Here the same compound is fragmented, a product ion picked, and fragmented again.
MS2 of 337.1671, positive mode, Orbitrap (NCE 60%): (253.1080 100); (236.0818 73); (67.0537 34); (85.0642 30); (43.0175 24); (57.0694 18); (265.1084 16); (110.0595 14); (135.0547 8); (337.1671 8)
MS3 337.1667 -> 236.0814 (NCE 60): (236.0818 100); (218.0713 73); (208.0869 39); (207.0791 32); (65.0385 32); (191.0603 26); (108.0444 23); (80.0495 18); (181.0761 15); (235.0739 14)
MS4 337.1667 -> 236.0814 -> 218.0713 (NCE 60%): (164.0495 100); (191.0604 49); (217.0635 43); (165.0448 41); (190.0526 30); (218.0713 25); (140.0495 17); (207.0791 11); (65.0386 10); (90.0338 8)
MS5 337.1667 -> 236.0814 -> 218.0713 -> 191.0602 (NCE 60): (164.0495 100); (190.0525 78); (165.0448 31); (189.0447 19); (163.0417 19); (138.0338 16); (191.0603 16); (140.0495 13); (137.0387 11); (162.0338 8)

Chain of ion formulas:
C19H21N4O2+ -(C5H11NO)-> C14H10N3O+ -(H2O)-> C14H8N3+ -(CHN)-> C13H7N2+
- Which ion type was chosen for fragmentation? [M+H]+
- What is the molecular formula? C19H20N4O2
- Proper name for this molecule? GNF-Pf-2034
- Connectivity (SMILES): Oc1cccc(Nc2nc(NCC3CCCO3)c3ccccc3n2)c1
